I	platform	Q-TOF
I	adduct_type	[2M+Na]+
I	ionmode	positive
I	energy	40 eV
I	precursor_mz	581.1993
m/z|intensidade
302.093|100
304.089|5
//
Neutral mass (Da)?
279.1041
Based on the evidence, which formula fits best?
C13H17N3O2S
Fragment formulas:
302.093 C13H17N3NaO2S+
